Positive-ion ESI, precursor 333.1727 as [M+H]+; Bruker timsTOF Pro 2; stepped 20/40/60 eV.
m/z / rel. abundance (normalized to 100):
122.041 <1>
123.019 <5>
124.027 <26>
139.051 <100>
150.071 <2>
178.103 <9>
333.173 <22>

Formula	C17H21FN4O2
Smiles	COc1c(C(=O)NC2CCCN(c3cccc(F)c3)C2)cnn1C
